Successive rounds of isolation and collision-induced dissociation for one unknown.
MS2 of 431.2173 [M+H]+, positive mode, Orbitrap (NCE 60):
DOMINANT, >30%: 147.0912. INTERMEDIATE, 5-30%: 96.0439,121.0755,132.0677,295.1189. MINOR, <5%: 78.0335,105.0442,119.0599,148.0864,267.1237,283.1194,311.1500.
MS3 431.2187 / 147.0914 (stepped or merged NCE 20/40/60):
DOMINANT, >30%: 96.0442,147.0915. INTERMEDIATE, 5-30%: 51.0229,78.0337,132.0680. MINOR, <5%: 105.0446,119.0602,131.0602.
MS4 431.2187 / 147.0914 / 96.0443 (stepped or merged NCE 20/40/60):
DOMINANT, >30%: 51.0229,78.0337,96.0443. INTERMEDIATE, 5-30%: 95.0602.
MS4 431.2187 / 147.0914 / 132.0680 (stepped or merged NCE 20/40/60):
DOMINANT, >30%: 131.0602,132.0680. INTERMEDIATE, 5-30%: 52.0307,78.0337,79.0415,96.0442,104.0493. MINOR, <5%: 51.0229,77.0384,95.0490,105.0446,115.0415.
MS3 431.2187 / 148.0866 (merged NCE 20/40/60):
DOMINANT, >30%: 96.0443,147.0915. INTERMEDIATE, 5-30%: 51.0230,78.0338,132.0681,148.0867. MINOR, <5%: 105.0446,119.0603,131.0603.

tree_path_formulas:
C24H27N6O2+, minus C15H16N4O2 gives C9H11N2+, minus CH3 gives C8H8N2+
C24H27N6O2+, minus C16H17N3O2 gives C8H10N3+
Composition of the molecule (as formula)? C24H26N6O2. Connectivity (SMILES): COc1ccc(-c2cc3nc(C)cc(N4CCN(c5ccccn5)CC4)n3n2)cc1OC.
